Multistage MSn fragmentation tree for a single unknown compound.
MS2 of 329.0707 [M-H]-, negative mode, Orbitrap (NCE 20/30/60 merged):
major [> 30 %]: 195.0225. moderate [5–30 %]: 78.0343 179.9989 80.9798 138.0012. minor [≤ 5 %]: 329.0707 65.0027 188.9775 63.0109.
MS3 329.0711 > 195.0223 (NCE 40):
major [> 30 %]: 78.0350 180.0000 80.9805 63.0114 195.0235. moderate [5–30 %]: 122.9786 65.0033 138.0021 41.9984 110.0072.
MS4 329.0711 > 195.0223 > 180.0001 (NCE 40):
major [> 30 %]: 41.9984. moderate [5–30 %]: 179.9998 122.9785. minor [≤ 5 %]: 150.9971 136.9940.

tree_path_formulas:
C15H13N4O3S- -(C7H6N2O)-> C8H7N2O2S- -(CH3)-> C7H4N2O2S-
{"formula": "C15H14N4O3S", "name": "1,3-dimethyl-2,4-dioxo-N-(pyridin-3-ylmethyl)-1,2,3,4-tetrahydrothieno[2,3-d]pyrimidine-6-carboxamide", "smiles": "Cn1c(=O)c2cc(C(=O)NCc3cccnc3)sc2n(C)c1=O"}
